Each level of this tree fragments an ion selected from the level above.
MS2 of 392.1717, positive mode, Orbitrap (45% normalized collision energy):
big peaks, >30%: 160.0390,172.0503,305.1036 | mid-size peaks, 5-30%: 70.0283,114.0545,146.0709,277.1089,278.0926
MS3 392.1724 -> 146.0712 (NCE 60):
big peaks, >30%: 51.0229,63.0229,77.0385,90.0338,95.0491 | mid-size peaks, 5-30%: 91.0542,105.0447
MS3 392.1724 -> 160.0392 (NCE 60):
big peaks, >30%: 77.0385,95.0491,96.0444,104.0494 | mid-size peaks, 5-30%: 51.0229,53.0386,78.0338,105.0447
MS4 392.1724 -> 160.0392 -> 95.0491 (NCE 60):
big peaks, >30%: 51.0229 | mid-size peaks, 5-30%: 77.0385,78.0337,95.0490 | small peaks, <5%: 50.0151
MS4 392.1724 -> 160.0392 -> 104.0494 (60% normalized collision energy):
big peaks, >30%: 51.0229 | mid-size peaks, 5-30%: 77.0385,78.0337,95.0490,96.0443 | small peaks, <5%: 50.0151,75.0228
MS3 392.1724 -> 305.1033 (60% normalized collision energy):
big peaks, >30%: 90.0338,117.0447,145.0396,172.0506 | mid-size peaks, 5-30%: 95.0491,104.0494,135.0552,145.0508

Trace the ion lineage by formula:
C21H22N5O3+ -(C13H14N2O3)-> C8H8N3+
C21H22N5O3+ -(C12H16N4O)-> C9H6NO2+ -(C2O2)-> C7H6N+
C21H22N5O3+ -(C4H9NO)-> C17H13N4O2+
adduct	[M+H]+
formula	C21H21N5O3
smiles	Cc1c(NC(=O)c2ccc(-n3cnnc3)cc2)cccc1C(=O)N1CCOCC1
